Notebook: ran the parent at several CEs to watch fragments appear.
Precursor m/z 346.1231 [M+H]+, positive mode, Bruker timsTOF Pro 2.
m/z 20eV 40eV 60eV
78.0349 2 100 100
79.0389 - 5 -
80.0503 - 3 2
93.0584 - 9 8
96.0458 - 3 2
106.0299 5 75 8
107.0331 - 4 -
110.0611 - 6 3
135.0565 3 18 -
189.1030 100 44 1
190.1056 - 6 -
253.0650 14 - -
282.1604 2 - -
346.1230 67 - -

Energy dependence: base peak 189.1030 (C11H13N2O+) at low CE -> 78.0349 (C5H4N+) at high CE.
{"fragments": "253.0650 C11H13N2O3S+, 189.1030 C11H13N2O+, 135.0565 C7H7N2O+, 106.0299 C6H4NO+, 78.0349 C5H4N+", "formula": "C17H19N3O3S", "smiles": "O=C(c1ccccn1)N1CCCC(S(=O)(=O)Nc2ccccc2)C1"}
